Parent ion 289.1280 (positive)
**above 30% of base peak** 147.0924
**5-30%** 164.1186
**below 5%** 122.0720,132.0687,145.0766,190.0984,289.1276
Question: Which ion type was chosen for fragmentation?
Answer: [M+H]+
Question: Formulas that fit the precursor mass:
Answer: C9H16F4N4O2 (-0.7 ppm), C14H19ClF2N2 (+0.8 ppm), C8H21ClN4O5 (+2.3 ppm), C12H15F3N4O (+3.2 ppm), C10H21FO8 (-4.6 ppm); 31 CHNOPSFCl formulas within 10 ppm
Question: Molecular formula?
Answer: C12H15F3N4O
Question: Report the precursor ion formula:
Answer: C12H16F3N4O+
Question: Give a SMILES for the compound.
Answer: Cc1ccnc(C(NC(=O)NCC(F)(F)F)C2CC2)n1
Question: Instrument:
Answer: Bruker timsTOF Pro 2
Question: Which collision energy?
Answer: 20 eV
Question: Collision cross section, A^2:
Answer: 160.5
